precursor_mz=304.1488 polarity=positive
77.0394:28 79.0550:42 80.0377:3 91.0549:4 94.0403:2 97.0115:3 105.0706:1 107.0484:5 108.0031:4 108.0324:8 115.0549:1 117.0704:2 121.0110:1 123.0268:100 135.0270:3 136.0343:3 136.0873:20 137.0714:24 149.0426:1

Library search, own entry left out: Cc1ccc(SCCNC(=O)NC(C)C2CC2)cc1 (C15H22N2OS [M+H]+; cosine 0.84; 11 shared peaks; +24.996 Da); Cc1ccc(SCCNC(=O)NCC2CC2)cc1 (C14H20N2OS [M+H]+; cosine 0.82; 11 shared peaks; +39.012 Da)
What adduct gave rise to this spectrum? [M+H]+
Monoisotopic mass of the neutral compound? 303.1405
Give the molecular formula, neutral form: C16H21N3OS
Note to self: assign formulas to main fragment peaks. 123.0268 C7H7S+, 79.0550 C6H7+, 77.0394 C6H5+
If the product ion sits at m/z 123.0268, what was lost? C9H15N3O
Is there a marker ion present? 77.0394 = phenyl
Any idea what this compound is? N-{2-[(4-methylphenyl)sulfanyl]ethyl}-3-propyl-1H-pyrazole-5-carboxamide
Best-matching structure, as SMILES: CCCc1cc(C(=O)NCCSc2ccc(C)cc2)[nH]n1
Instrument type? Bruker timsTOF Pro 2
CE: 60 eV
Collision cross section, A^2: 176.3
